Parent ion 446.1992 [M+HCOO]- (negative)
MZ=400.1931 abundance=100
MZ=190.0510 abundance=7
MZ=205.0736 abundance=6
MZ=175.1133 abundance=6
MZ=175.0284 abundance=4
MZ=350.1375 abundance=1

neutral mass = 401.2002
candidate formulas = C16H34ClFN3O3P (-0.1 ppm), C16H28FN7O2S (+0.2 ppm), C23H28FNO4 (+1.9 ppm), C17H29FN5O3P (+4.5 ppm), C20H30ClF2N3O (-8.8 ppm); 76 CHNOPSFCl formulas within 10 ppm
formula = C23H28FNO4
precursor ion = C24H29FNO6-
fragments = 400.1931 C23H27FNO4-, 190.0510 C10H8NO3-, 175.1133 C12H15O-
neutral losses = CH2O2 (formic acid from the adduct) to 400.1931
groups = amide; methoxy; benzene ring; aryl fluoride
smiles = c1c(OC)c(OC)cc(F)c1C(C)NC(=O)C1(c2ccc(C)cc2)CCOCC1
instrument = Bruker timsTOF Pro 2
collision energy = 20/40/60 eV combined
ccs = 213.7
